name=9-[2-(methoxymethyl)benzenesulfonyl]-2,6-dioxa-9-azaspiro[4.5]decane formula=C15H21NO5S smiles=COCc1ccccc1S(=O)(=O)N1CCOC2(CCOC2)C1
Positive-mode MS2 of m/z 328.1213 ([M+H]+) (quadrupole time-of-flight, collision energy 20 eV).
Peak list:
mz,intensity
328.1219,14
296.0958,69
226.0537,43
202.1230,51
198.0588,19
196.0431,33
185.0271,100
155.0166,31
141.0787,13
140.0711,26
91.0550,16
